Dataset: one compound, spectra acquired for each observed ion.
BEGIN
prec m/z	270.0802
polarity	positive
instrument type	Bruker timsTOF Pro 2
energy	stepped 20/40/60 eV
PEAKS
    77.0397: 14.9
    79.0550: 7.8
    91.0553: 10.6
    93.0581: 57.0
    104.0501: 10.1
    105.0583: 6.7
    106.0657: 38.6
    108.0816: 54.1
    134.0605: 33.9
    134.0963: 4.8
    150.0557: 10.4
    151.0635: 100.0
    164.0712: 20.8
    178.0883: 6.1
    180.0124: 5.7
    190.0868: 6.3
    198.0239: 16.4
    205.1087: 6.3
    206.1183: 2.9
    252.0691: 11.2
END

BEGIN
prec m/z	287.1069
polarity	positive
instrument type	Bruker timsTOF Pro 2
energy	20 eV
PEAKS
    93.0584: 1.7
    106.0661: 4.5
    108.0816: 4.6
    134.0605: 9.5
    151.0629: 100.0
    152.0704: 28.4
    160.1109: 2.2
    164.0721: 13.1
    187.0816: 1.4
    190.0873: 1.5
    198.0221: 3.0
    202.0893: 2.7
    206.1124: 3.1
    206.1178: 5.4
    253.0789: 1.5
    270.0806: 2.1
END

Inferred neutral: 269.0729 from 270.0802 as [M+H]+, 269.0731 from 287.1069 as [M+NH4]+
FORMULA	C12H15NO4S
FRAGMENTS	from the [M+NH4]+ precursor, 152.0704 C8H10NO2+, 151.0629 C8H9NO2+, 134.0605 C8H8NO+, 108.0816 C7H10N+, 106.0661 C7H8N+
SMILES	C=CCCS(=O)(=O)Nc1cc(C)cc(C(=O)O)c1
